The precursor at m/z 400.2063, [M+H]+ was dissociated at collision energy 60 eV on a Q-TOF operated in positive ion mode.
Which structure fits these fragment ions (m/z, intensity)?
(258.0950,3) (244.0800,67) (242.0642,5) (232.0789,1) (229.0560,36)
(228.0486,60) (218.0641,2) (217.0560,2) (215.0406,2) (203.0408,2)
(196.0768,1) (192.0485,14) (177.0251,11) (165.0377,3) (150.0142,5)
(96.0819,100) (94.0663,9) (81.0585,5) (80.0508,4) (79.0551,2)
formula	C22H29N3O2S
smiles	COc1ccccc1-c1csc(C2CCN(CC(=O)NC3CCCC3)CC2)n1
